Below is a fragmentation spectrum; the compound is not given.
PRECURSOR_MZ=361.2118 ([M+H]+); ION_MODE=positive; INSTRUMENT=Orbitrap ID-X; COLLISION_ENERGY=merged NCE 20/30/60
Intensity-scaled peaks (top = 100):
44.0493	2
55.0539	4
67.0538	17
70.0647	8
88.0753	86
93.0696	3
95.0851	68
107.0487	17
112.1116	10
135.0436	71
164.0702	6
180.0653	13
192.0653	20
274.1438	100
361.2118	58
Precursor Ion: C20H29N2O4+
Fragments: 274.1438 C16H20NO3+; 192.0653 C10H10NO3+; 180.0653 C9H10NO3+; 135.0436 C8H7O2+; 107.0487 C7H7O+; 95.0851 C7H11+; 88.0753 C4H10NO+; 67.0538 C5H7+
Formula: C20H28N2O4
Rdbe: 8
Groups: amide; tertiary amine; benzene ring; morpholine
Smiles: O=C(NCC1(N2CCOCC2)CCCCC1)C1COc2ccccc2O1
